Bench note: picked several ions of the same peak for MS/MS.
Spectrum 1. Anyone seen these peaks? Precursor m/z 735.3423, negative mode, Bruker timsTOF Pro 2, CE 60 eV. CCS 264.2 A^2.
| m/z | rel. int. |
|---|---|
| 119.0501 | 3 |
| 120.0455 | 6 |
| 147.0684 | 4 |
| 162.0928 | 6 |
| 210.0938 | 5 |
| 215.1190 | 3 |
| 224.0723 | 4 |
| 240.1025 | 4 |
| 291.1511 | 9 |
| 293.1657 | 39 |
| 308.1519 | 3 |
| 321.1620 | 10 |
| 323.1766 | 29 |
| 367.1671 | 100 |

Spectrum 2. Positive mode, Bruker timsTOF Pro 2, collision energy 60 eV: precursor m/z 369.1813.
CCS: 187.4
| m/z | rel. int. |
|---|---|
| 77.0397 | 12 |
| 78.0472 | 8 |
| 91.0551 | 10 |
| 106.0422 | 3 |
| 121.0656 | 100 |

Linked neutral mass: 368.1748 from 735.3423 as [2M-H]-; 368.1740 from 369.1813 as [M+H]+
From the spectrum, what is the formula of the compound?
C21H24N2O4
Assign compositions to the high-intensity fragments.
from the [M+H]+ precursor, 121.0656 C8H9O+, 91.0551 C7H7+, 78.0472 C6H6+, 77.0397 C6H5+
Proposed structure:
COc1ccc(CN2CCCN(C(=O)c3cccc(C(=O)O)c3)CC2)cc1
